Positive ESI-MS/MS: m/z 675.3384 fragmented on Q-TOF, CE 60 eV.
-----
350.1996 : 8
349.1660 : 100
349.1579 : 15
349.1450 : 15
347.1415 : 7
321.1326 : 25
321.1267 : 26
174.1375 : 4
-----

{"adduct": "[2M+Na]+", "formula": "C18H22N4O2", "groups": "amide, benzene ring", "smiles": "Cn1c(CNC(=O)C2OCCc3ccccc32)nnc1C1CCC1"}
